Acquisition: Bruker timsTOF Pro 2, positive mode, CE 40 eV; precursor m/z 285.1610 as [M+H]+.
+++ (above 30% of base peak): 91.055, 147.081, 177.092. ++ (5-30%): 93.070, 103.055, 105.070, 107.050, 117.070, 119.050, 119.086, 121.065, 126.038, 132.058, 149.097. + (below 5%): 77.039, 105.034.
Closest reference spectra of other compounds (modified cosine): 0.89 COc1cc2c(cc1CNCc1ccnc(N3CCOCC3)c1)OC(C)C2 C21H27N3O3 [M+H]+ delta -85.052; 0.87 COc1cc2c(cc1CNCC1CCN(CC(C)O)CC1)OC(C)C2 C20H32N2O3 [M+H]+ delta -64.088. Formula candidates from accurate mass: C15H25O3P (-1.4 ppm), C17H20N2O2 (+4.4 ppm), C12H18F2N6 (-8.4 ppm); 25 CHNOPSFCl formulas within 10 ppm. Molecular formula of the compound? C17H20N2O2. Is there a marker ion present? 91.055 = benzyl/tropylium. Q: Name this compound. [(5-methoxy-2-methyl-2,3-dihydro-1-benzofuran-6-yl)methyl][(pyridin-4-yl)methyl]amine. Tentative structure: COc1cc2c(cc1CNCc1ccncc1)OC(C)C2.
